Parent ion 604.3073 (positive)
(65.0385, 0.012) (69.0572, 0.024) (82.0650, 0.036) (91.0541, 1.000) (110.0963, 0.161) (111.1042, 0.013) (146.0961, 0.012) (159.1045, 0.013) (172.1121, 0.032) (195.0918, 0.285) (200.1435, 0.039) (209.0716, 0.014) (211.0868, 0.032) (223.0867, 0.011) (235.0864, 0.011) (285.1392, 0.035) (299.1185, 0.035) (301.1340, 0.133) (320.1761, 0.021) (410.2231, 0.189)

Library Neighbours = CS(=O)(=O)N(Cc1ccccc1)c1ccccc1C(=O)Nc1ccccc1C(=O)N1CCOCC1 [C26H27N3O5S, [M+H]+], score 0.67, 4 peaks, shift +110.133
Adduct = [M+H]+
Formula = C40H37N5O
Fragments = 410.2231 C27H28N3O+, 195.0918 C13H11N2+, 91.0541 C7H7+
Groups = secondary amine, benzene ring, piperidine, imidazole
Smiles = c1ccc(Cn2c(-c3ccc(OCC(C4CCNCC4)n4c(-c5ccccc5)nc5ccccc54)cc3)nc3ccccc32)cc1
Name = Deltarasin
Instrument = Orbitrap ID-X
Collision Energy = NCE 45
